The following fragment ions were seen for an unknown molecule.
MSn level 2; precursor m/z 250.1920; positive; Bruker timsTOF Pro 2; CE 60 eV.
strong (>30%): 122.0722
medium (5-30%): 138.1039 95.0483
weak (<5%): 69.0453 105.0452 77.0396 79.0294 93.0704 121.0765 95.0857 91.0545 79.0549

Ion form [M+H]+; neutral M computed as 250.1920 - 1.0073 = 249.1847.
My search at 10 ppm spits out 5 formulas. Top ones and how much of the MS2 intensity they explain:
C11H24FN3O2 -2.1 ppm, 81%
C14H23N3O +2.5 ppm, 100%
C12H28NO2P -4.2 ppm, 83%
Taking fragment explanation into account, C14H23N3O ranks highest (+2.5 ppm; RDBE 5).
Going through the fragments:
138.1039 C7H12N3+, loss of C7H12O
122.0722 C6H8N3+, loss of C8H16O
95.0483 C6H7O+, loss of C8H17N3
For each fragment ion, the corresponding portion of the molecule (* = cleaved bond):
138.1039 *Nc1ccnc(C(C)C)n1
On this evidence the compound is [(1R,2R)-2-{[2-(propan-2-yl)pyrimidin-4-yl]amino}cyclohexyl]methanol (C14H23N3O), SMILES CC(C)c1nccc(NC2CCCCC2CO)n1.
FYI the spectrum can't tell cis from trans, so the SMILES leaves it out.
